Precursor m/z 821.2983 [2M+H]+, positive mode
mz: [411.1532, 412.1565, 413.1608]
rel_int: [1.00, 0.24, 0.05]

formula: C20H21F3N2O4
precursor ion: C40H43F6N4O8+
fragments: 411.1532 C20H22F3N2O4+
rdbe: 10
instrument: Bruker timsTOF Pro 2
collision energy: 20 eV
ccs: 279.4
